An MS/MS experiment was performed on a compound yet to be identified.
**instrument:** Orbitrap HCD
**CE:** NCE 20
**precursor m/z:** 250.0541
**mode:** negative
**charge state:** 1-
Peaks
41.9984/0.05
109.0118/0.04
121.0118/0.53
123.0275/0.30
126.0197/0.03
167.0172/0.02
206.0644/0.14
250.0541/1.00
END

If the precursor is [M-H]-, then M = 250.0541 + 1.0073 = 251.0614 Da.
With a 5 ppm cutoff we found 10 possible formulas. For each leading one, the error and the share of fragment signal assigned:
C10H15F2NS2 -0.1 ppm, 81%
C12H13NO3S -0.9 ppm, 100%
C7H14ClN5OS +2.5 ppm, 82%
C6H14N5O2PS +3.2 ppm, 84%
Annotation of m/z 126.0197 as C5H4NO3- requires C12H13NO3S; C6H14N5O2PS cannot supply it.
Most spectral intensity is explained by C12H13NO3S; it sits at -0.9 ppm with RDBE 7.
Breaking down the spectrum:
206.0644 C11H12NOS-, loss of carbon dioxide (CO2)
123.0275 C7H7S-, loss of C5H5NO3
121.0118 C7H5S-, loss of C5H7NO3
109.0118 C6H5S-, loss of C6H7NO3
41.9984 CNO-, loss of C11H12O2S; cyanate
Cleavage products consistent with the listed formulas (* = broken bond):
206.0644 *C1(NC(=O)c2cc3c(s2)CCC3)CC1
123.0275 *c1cc2c(s1)CCC2
121.0118 *c1cc2c(s1)CCC2
Output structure O=C(NC1(C(=O)O)CC1)c1cc2c(s1)CCC2, formula C12H13NO3S.
